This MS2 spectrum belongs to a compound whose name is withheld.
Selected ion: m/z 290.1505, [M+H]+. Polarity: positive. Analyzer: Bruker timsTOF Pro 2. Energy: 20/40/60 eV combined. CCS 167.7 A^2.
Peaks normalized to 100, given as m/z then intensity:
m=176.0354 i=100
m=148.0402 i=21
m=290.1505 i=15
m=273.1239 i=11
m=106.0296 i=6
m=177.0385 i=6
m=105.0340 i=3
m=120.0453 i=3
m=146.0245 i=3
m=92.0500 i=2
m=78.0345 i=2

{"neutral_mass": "289.1426", "diagnostic_ions": "105.0340 = benzoyl", "formula": "C15H19N3O3", "smiles": "CC1CN(C(=O)c2cccc3c2OCC(=O)N3)CCC1N", "name": "8-(4-amino-3-methylpiperidine-1-carbonyl)-3,4-dihydro-2H-1,4-benzoxazin-3-one"}
